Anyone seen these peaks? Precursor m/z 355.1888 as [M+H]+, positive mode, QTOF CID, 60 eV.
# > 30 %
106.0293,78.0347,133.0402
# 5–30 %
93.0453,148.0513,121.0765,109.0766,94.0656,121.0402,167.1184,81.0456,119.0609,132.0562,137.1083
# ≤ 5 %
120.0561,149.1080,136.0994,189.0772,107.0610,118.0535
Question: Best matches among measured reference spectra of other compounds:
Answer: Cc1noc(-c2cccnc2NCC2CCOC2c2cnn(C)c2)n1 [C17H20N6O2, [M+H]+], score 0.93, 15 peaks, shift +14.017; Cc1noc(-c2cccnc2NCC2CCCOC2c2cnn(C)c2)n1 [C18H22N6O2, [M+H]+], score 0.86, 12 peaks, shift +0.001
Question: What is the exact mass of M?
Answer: 354.1804
Question: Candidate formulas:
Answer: C15H31O7P (+2.2 ppm), C18H22N6O2 (+3.1 ppm), C23H22N4 (-8.3 ppm); 50 CHNOPSFCl formulas within 10 ppm
Question: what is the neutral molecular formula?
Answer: C18H22N6O2
Question: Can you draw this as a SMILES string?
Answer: CCn1cc(C2OCCC2CNc2ncccc2-c2nc(C)no2)cn1
